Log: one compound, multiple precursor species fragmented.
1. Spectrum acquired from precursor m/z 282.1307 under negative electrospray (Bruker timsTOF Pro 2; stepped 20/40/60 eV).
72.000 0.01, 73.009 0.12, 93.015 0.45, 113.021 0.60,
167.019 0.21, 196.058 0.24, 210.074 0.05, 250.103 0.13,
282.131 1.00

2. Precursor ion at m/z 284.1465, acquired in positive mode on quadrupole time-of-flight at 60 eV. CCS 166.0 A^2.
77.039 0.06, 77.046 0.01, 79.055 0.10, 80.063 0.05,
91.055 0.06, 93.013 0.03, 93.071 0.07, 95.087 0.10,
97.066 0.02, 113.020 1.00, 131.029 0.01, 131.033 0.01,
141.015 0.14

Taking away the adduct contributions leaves 283.1380 from 282.1307 as [M-H]-; 283.1392 from 284.1465 as [M+H]+.
Which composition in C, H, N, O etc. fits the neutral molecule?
C15H19F2NO2
Note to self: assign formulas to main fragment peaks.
from the [M-H]- precursor, 250.103 C14H14F2NO-; 196.058 C10H8F2NO-; 167.019 C8H3F2NO-; 113.021 C6H3F2-; 93.015 C6H2F-
Deduced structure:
C1(C)(C)C(NC(=O)c2cc(F)cc(F)c2)C(C)C1OC
